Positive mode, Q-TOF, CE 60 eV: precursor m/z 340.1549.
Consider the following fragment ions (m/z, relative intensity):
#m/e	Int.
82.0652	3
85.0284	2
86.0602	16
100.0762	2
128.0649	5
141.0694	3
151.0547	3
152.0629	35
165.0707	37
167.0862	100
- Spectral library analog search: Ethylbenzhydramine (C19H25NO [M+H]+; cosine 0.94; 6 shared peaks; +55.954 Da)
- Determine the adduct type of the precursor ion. [M+H]+
- What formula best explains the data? C20H21NO4
- Structure, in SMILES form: O=C(O)CC1CN(C(=O)Cc2ccc(-c3ccccc3)cc2)CCO1
